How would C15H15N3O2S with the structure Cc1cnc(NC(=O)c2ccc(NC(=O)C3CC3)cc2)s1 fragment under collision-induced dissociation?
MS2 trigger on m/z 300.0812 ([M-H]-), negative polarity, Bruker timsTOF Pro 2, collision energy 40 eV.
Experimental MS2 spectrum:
m/z 228.078, Int. 100 | m/z 185.072, Int. 25 [C11H9N2O-] | m/z 160.077, Int. 17 [C10H10NO-] | m/z 113.018, Int. 14 [C4H5N2S-] | m/z 117.046, Int. 9 [C7H5N2-] | m/z 159.044, Int. 6 | m/z 112.011, Int. 5 [C4H4N2S-] | m/z 92.052, Int. 5 [C6H6N-]
